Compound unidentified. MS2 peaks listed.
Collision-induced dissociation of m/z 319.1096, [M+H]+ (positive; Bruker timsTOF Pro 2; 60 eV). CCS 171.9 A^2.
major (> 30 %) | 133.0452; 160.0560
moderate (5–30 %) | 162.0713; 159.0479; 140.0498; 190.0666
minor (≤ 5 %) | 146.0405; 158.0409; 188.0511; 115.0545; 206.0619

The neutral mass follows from [M+H]+ as 319.1096 - 1.0073 = 318.1023 Da.
68 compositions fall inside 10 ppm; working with C16H15FN2O4 (+2.3 ppm; RDBE 10).
How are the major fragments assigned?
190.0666 C11H9FNO+, loss of C5H7NO3
162.0713 C10H9FN+, loss of C6H7NO4
160.0560 C10H7FN+, loss of C6H9NO4
159.0479 C10H6FN+, loss of C6H10NO4
140.0498 C10H6N+, loss of C6H10FNO4
Substructures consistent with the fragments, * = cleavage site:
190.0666 *C(=O)c1cc2ccc(F)cc2nc1C
162.0713 *c1cc2ccc(F)cc2nc1C
160.0560 *c1cc2ccc(F)cc2nc1C
159.0479 *c1cc2ccc(F)cc2nc1C
Solution: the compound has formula C16H15FN2O4 and SMILES Cc1nc2cc(F)ccc2cc1C(=O)N1CCOCC1C(=O)O.
Isomers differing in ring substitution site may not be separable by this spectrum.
